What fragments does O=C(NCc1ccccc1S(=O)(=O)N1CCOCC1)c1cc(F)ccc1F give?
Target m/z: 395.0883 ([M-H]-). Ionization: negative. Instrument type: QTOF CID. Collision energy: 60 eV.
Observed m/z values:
s (above 30% of base peak): 113.0205 93.0150 | w (below 5%): 134.0056 77.0414 73.0082 64.9697
Ion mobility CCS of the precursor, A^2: 184.8
